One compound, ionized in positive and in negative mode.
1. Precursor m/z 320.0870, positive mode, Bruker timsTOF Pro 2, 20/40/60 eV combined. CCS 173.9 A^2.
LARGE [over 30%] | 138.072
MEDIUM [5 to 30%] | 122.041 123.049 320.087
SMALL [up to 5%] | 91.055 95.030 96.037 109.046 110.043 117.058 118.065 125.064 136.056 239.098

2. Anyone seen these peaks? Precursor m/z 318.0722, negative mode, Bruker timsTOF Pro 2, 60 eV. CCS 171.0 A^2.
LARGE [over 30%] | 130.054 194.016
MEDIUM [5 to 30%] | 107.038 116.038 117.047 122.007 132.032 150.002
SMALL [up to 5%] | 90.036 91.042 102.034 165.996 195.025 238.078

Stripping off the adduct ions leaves 319.0797 from 320.0870 as [M+H]+; 319.0795 from 318.0722 as [M-H]-.
Formula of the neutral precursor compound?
C15H14FN3O2S
Note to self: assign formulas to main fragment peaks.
from the [M+H]+ precursor, 138.072 C8H9FN+, 122.041 C7H5FN+, 95.030 C6H4F+
Output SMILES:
N1C(CN(C)c2ccc(F)cc2)=Nc2ccccc2S1(=O)=O
Which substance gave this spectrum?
3-{[(4-fluorophenyl)(methyl)amino]methyl}-2H-1lambda6,2,4-benzothiadiazine-1,1-dione
